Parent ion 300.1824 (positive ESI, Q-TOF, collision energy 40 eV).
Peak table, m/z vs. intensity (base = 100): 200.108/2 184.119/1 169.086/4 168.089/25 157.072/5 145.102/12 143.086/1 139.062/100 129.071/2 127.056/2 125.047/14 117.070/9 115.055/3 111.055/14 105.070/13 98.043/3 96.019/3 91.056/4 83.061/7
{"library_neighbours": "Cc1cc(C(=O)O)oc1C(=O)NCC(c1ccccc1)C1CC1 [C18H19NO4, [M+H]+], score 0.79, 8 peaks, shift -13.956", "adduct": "[M+H]+", "neutral_mass": "299.1746", "formula": "C16H21N5O", "smiles": "CC1(C)CN(C(=O)c2cn(CCN)nn2)C1c1ccccc1", "name": "2-[4-(3,3-dimethyl-2-phenylazetidine-1-carbonyl)-1H-1,2,3-triazol-1-yl]ethan-1-amine"}
